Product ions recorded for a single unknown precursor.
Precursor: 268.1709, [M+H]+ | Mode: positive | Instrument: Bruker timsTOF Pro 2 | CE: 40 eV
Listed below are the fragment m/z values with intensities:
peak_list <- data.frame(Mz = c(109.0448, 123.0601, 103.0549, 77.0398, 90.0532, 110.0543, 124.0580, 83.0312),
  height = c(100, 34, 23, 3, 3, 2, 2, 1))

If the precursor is [M+H]+, then M = 268.1709 - 1.0073 = 267.1636 Da.
At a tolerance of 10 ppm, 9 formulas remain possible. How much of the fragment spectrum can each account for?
C15H22FNO2 +0.6 ppm, 98%
C12H23F2NO3 -3.7 ppm, 20%
C10H25N3O3S +7.3 ppm, 83%
Top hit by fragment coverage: C15H22FNO2 [+0.6 ppm, RDBE 5]
Breaking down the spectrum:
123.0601 C8H8F+, loss of C7H15NO2
109.0448 C7H6F+, loss of C8H17NO2; fluorobenzyl
Assign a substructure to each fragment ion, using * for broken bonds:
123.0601 *CC(*)c1ccc(F)cc1
109.0448 *C(*)c1ccc(F)cc1
Structure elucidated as COCC(=O)NC(CC(C)(C)C)c1ccc(F)cc1; its formula is C15H22FNO2.
